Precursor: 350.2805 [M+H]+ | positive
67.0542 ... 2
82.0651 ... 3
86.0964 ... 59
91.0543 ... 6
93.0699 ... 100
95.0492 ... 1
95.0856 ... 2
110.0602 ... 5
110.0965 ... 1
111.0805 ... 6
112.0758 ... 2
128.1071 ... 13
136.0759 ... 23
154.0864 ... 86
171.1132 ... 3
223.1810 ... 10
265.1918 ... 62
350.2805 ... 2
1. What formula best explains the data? C20H35N3O2
2. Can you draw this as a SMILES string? O=C(NCC1(N2CCCCC2)CCCCC1)N1C2CCC1CC(O)C2
3. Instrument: Orbitrap ID-X
4. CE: 45% (normalized)
